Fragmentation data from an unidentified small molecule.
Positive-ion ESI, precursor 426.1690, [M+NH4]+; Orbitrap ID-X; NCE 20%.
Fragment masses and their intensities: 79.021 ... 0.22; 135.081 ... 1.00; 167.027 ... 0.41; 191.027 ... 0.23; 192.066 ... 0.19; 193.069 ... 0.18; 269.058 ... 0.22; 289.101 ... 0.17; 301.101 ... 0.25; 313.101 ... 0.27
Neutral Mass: 408.1340
Precursor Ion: C21H29ClNO6+
Formula: C21H25ClO6
Class: Carbohydrates and carbohydrate conjugates
Groups: alcohol; benzene ring; aryl chloride
Name: Dapagliflozin
Smiles: CCOc1ccc(Cc2cc(C3OC(CO)C(O)C(O)C3O)ccc2Cl)cc1
